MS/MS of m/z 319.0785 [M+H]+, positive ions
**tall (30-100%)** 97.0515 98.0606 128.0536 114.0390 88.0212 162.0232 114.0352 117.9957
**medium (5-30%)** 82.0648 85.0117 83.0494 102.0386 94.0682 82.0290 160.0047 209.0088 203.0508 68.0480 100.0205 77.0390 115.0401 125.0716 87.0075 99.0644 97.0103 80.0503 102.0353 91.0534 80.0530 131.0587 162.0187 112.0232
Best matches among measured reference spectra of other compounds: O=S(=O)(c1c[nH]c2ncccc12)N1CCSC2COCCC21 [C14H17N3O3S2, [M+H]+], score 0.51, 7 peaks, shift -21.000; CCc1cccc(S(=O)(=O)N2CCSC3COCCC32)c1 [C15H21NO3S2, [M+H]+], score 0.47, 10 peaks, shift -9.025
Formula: C12H18N2O4S2
What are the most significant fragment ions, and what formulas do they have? 162.0232 C5H8NO3S+; 128.0536 C6H10NS+; 114.0390 C5H8NS+; 98.0606 C5H8NO+; 97.0515 C5H7NO+
Assigned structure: Cc1noc(C)c1S(=O)(=O)N1CCSC2COCCC21
MS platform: Bruker timsTOF Pro 2
Collision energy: 60 eV
CCS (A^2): 169.5
